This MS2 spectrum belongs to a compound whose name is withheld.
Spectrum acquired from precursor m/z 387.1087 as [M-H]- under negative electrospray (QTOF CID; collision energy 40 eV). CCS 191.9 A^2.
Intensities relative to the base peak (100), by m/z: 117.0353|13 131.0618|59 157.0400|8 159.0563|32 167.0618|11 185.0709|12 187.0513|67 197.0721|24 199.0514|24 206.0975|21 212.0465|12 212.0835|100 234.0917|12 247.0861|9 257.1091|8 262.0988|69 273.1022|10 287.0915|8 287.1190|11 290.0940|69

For [M-H]- the neutral molecule weighs 387.1087 + 1.0073 = 388.1160.
Exam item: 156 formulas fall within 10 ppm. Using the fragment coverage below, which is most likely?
C15H17N8O3P -0.4 ppm, 100%
C14H13FN10O3 +0.9 ppm, 100%
C21H16N4O4 -3.0 ppm, 100%
Candidate C21H16N4O4 preferred (-3.0 ppm, RDBE 16); candidates such as C15H17N8O3P achieve the same coverage only with more heteroatom kinds.
Annotated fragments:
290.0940 C17H12N3O2-, loss of C4H3NO2
262.0988 C16H12N3O-, loss of C5H3NO3
212.0835 C12H10N3O-, loss of C9H5NO3
212.0465 C11H6N3O2-, loss of C10H9NO2
117.0353 C8H5O-, loss of C13H10N4O3
The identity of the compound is Cc1cccc2c1N1C(=O)CCC1(C(=O)O)n1nc(-c3ccccc3)c(=O)nc1-2, formula C21H16N4O4.
